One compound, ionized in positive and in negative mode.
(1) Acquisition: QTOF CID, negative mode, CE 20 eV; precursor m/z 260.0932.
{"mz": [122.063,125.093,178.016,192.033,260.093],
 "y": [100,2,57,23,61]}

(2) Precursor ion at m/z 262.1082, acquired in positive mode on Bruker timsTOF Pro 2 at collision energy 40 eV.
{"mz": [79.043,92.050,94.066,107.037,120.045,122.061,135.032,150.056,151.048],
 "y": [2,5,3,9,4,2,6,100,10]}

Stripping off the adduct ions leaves 261.1005 from 260.0932 as [M-H]-, 261.1009 from 262.1082 as [M+H]+.
1. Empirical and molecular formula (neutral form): C14H15NO4
2. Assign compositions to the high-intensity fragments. from the [M+H]+ precursor, 150.056 C8H8NO2+, 135.032 C7H5NO2+, 120.045 C7H6NO+, 107.037 C6H5NO+, 92.050 C6H6N+
3. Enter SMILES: COc1cc(NC(=O)C2CC=CC2)ccc1C(=O)O
4. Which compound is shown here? 4-(cyclopent-3-ene-1-amido)-2-methoxybenzoic acid
